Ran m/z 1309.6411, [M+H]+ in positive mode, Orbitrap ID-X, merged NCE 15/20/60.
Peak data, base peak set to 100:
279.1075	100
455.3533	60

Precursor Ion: C62H101O29+
Formula: C62H100O29
Rdbe: 13
Class: Lipids and lipid-like molecules > Prenol lipids > Terpene glycosides
Np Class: Terpenoids / Triterpenoids / Oleanane triterpenoids
Smiles: CC1OC(OC2C(OC(=O)C34CCC(C)(C)CC3C3=CCC5C6(C)CCC(OC7OC(COC8OCC(O)C(O)C8O)C(O)C(O)C7O)C(C)(C)C6CCC5(C)C3(C)CC4O)OCC(O)C2O)C(O)C(O)C1OC1OCC(O)C(OC2OCC(O)C(O)C2O)C1O
Name: Astersaponin F
